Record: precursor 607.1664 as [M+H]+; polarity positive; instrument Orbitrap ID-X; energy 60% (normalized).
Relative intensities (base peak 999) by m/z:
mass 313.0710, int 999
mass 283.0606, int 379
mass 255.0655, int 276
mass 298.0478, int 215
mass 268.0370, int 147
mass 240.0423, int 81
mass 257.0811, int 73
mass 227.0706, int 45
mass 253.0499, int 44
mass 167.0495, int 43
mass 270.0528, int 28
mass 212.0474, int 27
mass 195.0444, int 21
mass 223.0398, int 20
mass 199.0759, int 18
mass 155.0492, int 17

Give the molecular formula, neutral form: C28H30O15. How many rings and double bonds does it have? 14. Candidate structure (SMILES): COc1cc2c(=O)c(-c3ccc4c(c3)OCO4)coc2cc1OC1OC(COC2OCC(O)(CO)C2O)C(O)C(O)C1O.
